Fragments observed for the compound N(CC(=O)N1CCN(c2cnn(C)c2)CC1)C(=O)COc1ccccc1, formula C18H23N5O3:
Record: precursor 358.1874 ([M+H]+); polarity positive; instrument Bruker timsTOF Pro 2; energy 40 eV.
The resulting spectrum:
* 77.039(8) C6H5+
* 79.055(4) C6H7+
* 83.061(6) C4H7N2+
* 95.061(7) C5H7N2+
* 97.077(4) C5H9N2+
* 107.050(39) C7H7O+
* 109.077(8) C6H9N2+
* 110.072(11) C5H8N3+
* 112.087(4) C5H10N3+
* 122.072(4) C6H8N3+
* 124.087(42) C6H10N3+
* 136.085(6) C7H10N3+
* 146.060(4) C9H8NO+
* 150.103(12) C8H12N3+
* 164.071(6) C9H10NO2+
* 165.114(10) C8H13N4+
* 167.130(100) C8H15N4+
Collision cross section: 187.1
